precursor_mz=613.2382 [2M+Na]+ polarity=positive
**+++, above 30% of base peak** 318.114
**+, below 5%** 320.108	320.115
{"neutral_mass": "295.1242", "formula": "C15H21NO3S", "fragments": "318.114 C15H21NNaO3S+", "smiles": "CCOC(=O)CCN(CC1CC1)C(=O)c1ccc(C)s1", "instrument": "Bruker timsTOF Pro 2", "collision_energy": "60 eV", "ccs": "246.7"}
